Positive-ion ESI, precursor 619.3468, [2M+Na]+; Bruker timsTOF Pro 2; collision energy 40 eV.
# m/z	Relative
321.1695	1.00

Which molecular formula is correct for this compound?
C17H22N4O
Assigned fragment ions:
321.1695 C17H22N4NaO+
